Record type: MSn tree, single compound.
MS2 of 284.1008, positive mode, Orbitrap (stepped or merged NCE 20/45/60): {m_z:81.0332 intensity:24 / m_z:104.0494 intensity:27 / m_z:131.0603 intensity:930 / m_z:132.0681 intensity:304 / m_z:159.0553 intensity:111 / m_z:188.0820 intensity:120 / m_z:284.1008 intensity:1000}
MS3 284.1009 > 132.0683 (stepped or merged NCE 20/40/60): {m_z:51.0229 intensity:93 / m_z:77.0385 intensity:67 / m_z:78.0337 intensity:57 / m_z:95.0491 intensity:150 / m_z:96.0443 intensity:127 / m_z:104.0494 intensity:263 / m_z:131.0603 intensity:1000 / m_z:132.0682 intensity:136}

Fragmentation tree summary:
C13H13F3N3O+ -(C5H5F3NO)-> C8H8N2+
1. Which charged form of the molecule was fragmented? [M+H]+
2. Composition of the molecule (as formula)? C13H12F3N3O
3. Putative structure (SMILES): O=C(Cc1c[nH]c2ncccc12)N1CC(C(F)(F)F)C1
